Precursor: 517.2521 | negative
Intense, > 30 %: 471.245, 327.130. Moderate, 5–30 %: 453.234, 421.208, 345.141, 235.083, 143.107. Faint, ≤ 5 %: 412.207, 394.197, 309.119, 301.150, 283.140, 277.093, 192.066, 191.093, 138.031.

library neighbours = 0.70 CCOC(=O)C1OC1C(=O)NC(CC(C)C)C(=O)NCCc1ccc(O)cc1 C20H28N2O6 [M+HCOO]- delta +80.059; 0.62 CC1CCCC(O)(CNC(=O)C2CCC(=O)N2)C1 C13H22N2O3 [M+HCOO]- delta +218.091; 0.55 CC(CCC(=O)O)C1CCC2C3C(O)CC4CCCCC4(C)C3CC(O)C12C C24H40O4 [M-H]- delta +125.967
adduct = [M+HCOO]-
formula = C21H36N4O8
fragments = 471.245 C21H35N4O8-, 453.234 C21H33N4O7-, 345.141 C13H21N4O7-, 235.083 C10H11N4O3-, 143.107 C8H15O2-
diagnostic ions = 143.107 = fatty acyl carboxylate 8:0
class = Fatty Acyls / Fatty acid esters
smiles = CCCCCCCC(=O)OCC(O)C(OC)C1OC(C(=O)O)=CC(N=C(N)N)C1NC(C)=O
name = Laninamivir octanoate
instrument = Orbitrap ID-X
collision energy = 15% (normalized)
